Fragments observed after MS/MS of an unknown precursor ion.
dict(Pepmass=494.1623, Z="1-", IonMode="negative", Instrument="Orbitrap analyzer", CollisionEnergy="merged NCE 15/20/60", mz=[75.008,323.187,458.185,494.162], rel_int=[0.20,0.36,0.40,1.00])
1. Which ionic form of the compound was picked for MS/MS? [M+Cl]-
2. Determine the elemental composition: C22H29N5O4S
3. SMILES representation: CCNC(=O)Nc1ccc(-c2nc(N3CCOCC3C)c3c(n2)C(C)(C)S(=O)(=O)C3)cc1
